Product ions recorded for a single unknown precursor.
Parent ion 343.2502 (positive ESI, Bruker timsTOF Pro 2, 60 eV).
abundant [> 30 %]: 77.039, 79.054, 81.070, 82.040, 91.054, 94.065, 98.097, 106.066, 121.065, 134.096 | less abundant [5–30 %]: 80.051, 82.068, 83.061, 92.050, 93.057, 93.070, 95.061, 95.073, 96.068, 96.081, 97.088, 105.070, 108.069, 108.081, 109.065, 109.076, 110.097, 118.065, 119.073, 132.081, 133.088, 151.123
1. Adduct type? [M+H]+
2. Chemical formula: C20H30N4O
3. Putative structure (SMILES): C1(Oc2cccc(C)c2)CCCCC1NCc1cn(C(C)(C)C)nn1
